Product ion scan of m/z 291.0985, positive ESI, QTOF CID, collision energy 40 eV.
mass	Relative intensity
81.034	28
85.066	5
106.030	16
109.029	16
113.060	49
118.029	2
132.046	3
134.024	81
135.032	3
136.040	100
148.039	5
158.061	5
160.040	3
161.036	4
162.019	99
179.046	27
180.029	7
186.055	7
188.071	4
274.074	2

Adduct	[M+H]+
Formula	C14H14N2O5
Rdbe	9
Smiles	COC(=O)C1(COc2ccc3oc(C(N)=O)nc3c2)CC1
